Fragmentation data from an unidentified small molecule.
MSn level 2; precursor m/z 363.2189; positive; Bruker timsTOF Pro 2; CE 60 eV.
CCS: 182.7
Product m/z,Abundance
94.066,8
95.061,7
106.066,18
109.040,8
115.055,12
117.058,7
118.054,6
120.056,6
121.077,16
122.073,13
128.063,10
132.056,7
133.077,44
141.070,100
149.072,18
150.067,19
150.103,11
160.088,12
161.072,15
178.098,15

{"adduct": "[M+H]+", "formula": "C22H26N4O", "smiles": "CC(Cc1ccc2ccccc2c1)NC(=O)c1c[nH]nc1C1CCCNC1"}
